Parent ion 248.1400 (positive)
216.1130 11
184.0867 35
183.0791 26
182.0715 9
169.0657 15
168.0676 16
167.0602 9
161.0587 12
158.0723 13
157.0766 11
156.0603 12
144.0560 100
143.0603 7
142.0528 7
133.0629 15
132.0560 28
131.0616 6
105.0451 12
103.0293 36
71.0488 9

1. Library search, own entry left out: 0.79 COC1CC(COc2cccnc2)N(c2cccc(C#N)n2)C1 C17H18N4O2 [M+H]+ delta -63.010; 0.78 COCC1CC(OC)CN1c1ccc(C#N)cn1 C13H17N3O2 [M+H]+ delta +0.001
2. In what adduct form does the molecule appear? [M+H]+
3. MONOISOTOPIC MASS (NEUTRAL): 247.1321
4. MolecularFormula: C13H17N3O2
5. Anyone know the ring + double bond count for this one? 7
6. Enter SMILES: COCC1CC(OC)CN1c1ncccc1C#N
7. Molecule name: 2-[(2S,4R)-4-methoxy-2-(methoxymethyl)pyrrolidin-1-yl]pyridine-3-carbonitrile
8. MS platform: Bruker timsTOF Pro 2
9. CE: 40 eV
10. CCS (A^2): 154.0
